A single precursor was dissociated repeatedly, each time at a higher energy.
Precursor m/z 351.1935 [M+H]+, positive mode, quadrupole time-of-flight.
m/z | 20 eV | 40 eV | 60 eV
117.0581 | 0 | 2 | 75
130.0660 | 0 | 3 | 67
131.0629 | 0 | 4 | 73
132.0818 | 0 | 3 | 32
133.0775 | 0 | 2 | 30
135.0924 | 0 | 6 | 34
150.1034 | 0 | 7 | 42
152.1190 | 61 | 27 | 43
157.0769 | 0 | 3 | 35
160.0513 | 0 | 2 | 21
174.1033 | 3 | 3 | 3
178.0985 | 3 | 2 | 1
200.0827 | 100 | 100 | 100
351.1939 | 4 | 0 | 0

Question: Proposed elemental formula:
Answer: C19H22N6O
Question: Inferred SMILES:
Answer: C1CC(c2ccn[nH]2)CCN1C(=O)Nc1cc(C)n(-c2ccccc2)n1
Question: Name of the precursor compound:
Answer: N-(5-methyl-1-phenyl-1H-pyrazol-3-yl)-4-(1H-pyrazol-5-yl)piperidine-1-carboxamide
